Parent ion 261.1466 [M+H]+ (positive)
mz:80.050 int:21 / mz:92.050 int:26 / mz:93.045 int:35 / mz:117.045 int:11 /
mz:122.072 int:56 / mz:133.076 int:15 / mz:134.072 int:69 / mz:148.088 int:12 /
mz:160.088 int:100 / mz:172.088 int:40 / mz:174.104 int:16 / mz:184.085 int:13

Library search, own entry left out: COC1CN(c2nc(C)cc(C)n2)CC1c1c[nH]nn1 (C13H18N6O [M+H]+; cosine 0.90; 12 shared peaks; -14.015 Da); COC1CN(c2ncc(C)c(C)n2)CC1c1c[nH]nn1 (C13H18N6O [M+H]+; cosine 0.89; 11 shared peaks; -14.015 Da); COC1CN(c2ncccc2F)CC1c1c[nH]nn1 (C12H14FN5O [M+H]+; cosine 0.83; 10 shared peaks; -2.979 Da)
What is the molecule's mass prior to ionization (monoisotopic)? 260.1386
Give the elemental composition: C12H16N6O
PRECURSOR_FORMULA: C12H17N6O+
Annotation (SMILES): COC1CN(c2nccc(C)n2)CC1c1c[nH]nn1
Instrument: Bruker timsTOF Pro 2
Collision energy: 40 eV
Collision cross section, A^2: 159.4
